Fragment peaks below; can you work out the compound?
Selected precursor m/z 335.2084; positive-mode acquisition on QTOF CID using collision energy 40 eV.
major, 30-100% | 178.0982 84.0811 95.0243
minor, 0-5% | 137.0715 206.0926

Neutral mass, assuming [M+H]+: 335.2084 - 1.0073 = 334.2011 Da.
Elemental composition C17H26N4O3 (+1.9 ppm, RDBE 7), picked from 21 formulas within 10 ppm.
Top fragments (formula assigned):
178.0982 C9H12N3O+, loss of C8H15NO2
137.0715 C7H9N2O+, loss of C10H18N2O2
95.0243 C4H3N2O+, loss of C13H24N2O2
84.0811 C5H10N+, loss of C12H17N3O3; tetrahydropyridinium (piperidine type)
Interpreted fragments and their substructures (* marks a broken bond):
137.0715 *C(=O)c1ccnn1C(C)C
95.0243 *C(=O)c1ccnn1*
84.0811 *C1CCCCN1*
Best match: C1CN(C(=O)C2CCCCN2C(=O)c2ccnn2C(C)C)CCO1 [C17H26N4O3]
